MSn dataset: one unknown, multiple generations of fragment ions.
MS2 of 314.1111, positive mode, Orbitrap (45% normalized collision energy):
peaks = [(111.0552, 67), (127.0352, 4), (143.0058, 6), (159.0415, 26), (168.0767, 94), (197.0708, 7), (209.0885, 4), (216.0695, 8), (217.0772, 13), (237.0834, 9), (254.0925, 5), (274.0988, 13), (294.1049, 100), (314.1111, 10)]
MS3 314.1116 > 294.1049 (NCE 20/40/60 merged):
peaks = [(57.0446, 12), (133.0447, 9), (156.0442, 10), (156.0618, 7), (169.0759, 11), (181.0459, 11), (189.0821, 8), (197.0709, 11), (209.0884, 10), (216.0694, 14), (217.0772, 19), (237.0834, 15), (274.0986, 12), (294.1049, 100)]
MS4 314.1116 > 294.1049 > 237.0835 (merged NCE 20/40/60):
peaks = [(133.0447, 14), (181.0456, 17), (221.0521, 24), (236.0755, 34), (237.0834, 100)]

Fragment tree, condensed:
C14H15F3N3O2+ -(FH)-> C14H14F2N3O2+ -(C2H3NO)-> C12H11F2N2O+
By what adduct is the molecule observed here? [M+H]+
Which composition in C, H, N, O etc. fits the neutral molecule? C14H14F3N3O2
Annotated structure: Cn1c(NCc2cccc(C(F)(F)F)c2)cc(=O)n(C)c1=O
